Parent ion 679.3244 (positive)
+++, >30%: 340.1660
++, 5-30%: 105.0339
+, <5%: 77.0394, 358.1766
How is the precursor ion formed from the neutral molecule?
[2M+H]+
So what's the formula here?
C19H21N3O3
What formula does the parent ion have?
C38H43N6O6+
Characteristic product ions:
105.0339 = benzoyl
What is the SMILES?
CCc1cc(C(=O)N2CCN(C(=O)c3ccccc3)CC2)cc(=O)[nH]1
Instrument:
Bruker timsTOF Pro 2
Collision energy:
40 eV
CCS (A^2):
257.7
